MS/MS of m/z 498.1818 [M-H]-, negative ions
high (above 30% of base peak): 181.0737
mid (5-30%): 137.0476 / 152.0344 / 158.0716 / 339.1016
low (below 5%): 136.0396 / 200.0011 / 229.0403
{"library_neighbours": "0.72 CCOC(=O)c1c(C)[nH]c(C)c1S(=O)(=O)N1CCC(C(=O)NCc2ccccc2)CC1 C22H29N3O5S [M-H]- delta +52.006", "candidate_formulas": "C15H31FN9O5PS (+0.1 ppm), C24H29N5O5S (+0.3 ppm), C23H35FN3O2PS2 (-0.3 ppm), C18H35Cl2N7O3S (-1.7 ppm); 154 CHNOPSFCl formulas within 5 ppm", "formula": "C24H29N5O5S", "fragments": "339.1016 C15H19N2O5S-", "class": "Organoheterocyclic compounds > Benzimidazoles", "smiles": "CCOC(=O)c1c(C)[nH]c(C)c1S(=O)(=O)N1CCC(C(=O)N2CCn3c2nc2ccccc23)CC1", "instrument": "Orbitrap ID-X", "collision_energy": "NCE 60%"}
